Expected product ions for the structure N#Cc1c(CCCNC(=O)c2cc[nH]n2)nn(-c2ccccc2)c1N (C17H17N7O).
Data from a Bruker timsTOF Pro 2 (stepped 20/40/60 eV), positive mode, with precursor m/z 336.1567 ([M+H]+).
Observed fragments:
95.0243 [0.30] C4H3N2O+ / 131.0611 [0.03] / 155.0606 [0.05] C10H7N2+ / 157.0650 [0.05] / 159.0922 [0.10] / 181.0766 [0.04] C12H9N2+ / 183.0910 [0.08] C12H11N2+ / 197.0832 [0.09] C11H9N4+ / 208.0873 [0.05] C13H10N3+ / 225.1138 [1.00] C13H13N4+ / 242.1404 [0.13] C13H16N5+ / 336.1572 [0.81] C17H18N7O+
Ion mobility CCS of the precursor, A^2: 181.4
